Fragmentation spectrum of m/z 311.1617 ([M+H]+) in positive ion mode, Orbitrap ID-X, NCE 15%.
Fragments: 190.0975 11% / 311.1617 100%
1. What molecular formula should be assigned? C16H18N6O
2. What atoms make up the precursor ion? C16H19N6O+
3. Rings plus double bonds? 11
4. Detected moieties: amide, piperazine, pyrimidine
5. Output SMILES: O=C(c1cc(C2CC2)ncn1)N1CCN(c2ncccn2)CC1
